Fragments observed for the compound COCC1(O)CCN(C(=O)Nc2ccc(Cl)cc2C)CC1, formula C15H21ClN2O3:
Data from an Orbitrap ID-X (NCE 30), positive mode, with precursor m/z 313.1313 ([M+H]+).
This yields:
>30%: 96.080 [C6H10N+] 128.107 [C7H14NO+]
5-30%: 146.117 [C7H16NO2+]
<5%: 263.094 [C14H16ClN2O+] 79.054 [C6H7+] 122.060 [C7H8NO+]
